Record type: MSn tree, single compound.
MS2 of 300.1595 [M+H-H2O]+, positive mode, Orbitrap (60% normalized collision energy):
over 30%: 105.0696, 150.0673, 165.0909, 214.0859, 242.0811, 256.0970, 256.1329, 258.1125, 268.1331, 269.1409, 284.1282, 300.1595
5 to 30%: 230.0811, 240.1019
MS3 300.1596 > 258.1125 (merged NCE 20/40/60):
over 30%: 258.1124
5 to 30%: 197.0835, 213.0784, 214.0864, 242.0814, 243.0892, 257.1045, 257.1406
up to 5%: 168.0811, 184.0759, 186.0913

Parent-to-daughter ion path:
C18H22NO3+ -(C3H6)-> C15H16NO3+
Q: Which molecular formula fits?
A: C18H23NO4
Q: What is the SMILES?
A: COc1ccc(CCN2C(=O)C3=C(CCCC3)C2O)cc1OC
